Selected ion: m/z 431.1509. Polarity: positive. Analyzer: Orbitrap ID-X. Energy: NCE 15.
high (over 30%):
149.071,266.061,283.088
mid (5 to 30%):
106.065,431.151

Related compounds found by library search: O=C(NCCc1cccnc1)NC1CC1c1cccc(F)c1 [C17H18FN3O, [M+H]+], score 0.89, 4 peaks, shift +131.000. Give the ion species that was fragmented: [M+H]+. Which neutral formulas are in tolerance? C20H24F2O8 (-0.7 ppm), C24H19FN4O3 (-1.2 ppm), C15H27F5O6S (-2.9 ppm), C14H20ClF5N8 (+3.9 ppm), C20H28Cl2F4O (-4.0 ppm); 108 CHNOPSFCl formulas within 5 ppm. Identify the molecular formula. C24H19FN4O3. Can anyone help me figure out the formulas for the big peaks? 283.088 C16H12FN2O2+; 266.061 C16H9FNO2+; 149.071 C8H9N2O+; 106.065 C7H8N+. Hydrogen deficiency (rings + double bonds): 17. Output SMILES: NC(=O)Nc1ccc(CNC(=O)c2ccccc2-c2ncc(-c3ccc(F)cc3)o2)cc1.
